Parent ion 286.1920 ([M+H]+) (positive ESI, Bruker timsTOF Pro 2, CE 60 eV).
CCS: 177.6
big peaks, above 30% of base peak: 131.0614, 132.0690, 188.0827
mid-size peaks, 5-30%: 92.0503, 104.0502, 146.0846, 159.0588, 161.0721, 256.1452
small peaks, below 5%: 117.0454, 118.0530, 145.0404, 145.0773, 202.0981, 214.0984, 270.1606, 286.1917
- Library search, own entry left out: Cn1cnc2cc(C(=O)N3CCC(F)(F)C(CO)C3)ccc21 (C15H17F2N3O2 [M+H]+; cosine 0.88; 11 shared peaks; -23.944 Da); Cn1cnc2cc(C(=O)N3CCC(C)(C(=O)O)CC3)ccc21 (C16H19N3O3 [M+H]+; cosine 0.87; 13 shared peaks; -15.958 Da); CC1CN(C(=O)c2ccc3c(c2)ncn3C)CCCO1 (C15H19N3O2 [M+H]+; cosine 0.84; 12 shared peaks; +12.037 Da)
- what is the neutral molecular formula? C17H23N3O
- MS2 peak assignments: 188.0827 C10H10N3O+; 161.0721 C9H9N2O+; 132.0690 C8H8N2+; 131.0614 C8H7N2+; 92.0503 C6H6N+
- Compute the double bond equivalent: 8
- Top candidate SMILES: C1(C)(C)CN(C(=O)c2ccc3c(c2)ncn3C)CCC1C
